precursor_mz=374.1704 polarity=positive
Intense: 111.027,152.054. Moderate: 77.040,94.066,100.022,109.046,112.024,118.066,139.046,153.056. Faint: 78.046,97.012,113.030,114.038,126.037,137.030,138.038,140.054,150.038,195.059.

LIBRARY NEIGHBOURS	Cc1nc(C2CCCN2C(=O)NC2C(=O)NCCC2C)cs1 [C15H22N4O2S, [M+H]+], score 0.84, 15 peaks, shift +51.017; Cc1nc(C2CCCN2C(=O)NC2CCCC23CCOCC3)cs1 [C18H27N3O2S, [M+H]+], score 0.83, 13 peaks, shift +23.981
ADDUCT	[M+H]+
NEUTRAL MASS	373.1624
FORMULA	C20H24FN3OS
GROUPS	urea, benzene ring, pyrrolidine, thiazole, aryl fluoride
SMILES	C1CCC1(CNC(=O)N1CCCC1c1csc(C)n1)c1ccc(F)cc1
INSTRUMENT	Bruker timsTOF Pro 2
COLLISION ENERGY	60 eV
CCS	182.0
